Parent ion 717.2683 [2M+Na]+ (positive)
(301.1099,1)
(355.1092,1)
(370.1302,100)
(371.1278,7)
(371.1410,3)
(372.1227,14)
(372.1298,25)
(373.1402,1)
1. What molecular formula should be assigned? C18H22ClN3O2
2. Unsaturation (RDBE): 9
3. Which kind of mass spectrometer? Bruker timsTOF Pro 2
4. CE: 40 eV
5. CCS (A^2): 264.4
